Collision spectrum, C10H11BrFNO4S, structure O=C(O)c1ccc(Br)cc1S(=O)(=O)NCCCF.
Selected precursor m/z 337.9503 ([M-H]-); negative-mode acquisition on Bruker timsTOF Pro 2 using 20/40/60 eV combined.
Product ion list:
78.919=0.36 "Br-"
218.912=0.14 "C6H4BrO2S-"
273.956=0.03
293.961=1.00 "C9H10BrFNO2S-"
Ion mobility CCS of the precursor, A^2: 234.2
